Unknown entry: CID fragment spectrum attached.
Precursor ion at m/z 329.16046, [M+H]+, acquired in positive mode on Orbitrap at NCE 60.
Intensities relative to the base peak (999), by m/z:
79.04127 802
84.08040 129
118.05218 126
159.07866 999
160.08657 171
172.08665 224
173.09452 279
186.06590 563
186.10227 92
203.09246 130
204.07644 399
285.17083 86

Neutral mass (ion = [M+H]+): 329.16046 - 1.0073 = 328.1532 Da.
Tolerance 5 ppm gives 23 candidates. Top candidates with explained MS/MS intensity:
C17H20N4O3 -1.1 ppm, 98%
C11H21N8O2P +2.1 ppm, 98%
C10H20N10OS -3.2 ppm, 81%
C10H17FN10O2 +3.6 ppm, 81%
Rather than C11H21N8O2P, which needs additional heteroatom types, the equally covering C17H20N4O3 is selected (-1.1 ppm, RDBE 10).
Consistent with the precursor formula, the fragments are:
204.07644 C10H10N3O2+, loss of C7H11NO
203.09246 C10H11N4O+, loss of C7H10O2
186.06590 C10H8N3O+, loss of C7H13NO2
173.09452 C10H11N3+, loss of C7H10NO3
172.08665 C10H10N3+, loss of C7H11NO3
160.08657 C9H10N3+, loss of C8H11NO3
159.07866 C9H9N3+, loss of C8H12NO3
84.08040 C5H10N+, loss of C12H11N3O3; tetrahydropyridinium (piperidine type)
79.04127 C5H5N+, loss of C12H16N3O3
So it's Cn1nc(-c2ccncc2)cc1C(=O)N1CCCCC1CC(=O)O, which fits C17H20N4O3.
Other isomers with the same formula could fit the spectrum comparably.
